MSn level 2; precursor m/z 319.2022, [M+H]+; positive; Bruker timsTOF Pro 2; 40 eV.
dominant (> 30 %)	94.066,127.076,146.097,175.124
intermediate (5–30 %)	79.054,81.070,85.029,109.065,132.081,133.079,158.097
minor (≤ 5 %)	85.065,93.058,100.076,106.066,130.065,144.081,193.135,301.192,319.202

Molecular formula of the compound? C18H26N2O3. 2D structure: O=C(CCC1CCCO1)N1CCC(O)(Cc2ccncc2)CC1.
